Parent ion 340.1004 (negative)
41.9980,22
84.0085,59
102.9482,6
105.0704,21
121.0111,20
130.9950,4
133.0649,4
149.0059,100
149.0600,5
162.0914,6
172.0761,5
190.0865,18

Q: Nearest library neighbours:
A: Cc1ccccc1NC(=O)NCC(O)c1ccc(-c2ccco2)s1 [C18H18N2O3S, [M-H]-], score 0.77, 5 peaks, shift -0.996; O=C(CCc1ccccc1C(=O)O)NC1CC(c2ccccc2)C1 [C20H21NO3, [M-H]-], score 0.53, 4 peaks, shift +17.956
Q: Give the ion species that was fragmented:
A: [M-H]-
Q: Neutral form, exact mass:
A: 341.1086
Q: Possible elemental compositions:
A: C14H26Cl2NO2P (-0.4 ppm), C19H19NO3S (-2.6 ppm), C10H18F2N5O4P (+3.6 ppm), C9H20ClF4N5S (+3.7 ppm), C17H18F3NOS (+4.6 ppm); 37 CHNOPSFCl formulas within 5 ppm
Q: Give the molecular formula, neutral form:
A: C19H19NO3S
Q: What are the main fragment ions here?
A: 190.0865 C11H12NO2-, 172.0761 C11H10NO-, 162.0914 C10H12NO-, 149.0059 C8H5OS-, 121.0111 C7H5S-, 105.0704 C8H9-, 84.0085 C3H2NO2-, 41.9980 CNO-
Q: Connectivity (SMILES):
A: c1c(C)ccc(C(=O)NCC(O)c2cc(-c3ccco3)cs2)c1C
Q: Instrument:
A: Orbitrap ID-X
Q: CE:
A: 60% (normalized)
